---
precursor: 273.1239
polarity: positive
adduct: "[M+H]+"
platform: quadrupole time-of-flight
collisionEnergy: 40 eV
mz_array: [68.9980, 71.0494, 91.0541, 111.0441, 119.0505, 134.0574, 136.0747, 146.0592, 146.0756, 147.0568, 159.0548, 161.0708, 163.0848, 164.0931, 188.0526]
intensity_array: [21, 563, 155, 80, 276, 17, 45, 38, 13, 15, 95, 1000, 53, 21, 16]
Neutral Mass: 272.1161
Formula: C15H16N2O3
Fragments: 161.0708 C9H9N2O+; 119.0505 C8H7O+; 71.0494 C4H7O+
Diagnostic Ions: 91.0541 = benzyl/tropylium
Smiles: c1cc2c(cc1-c1noc(CC3CCCO3)n1)CCO2
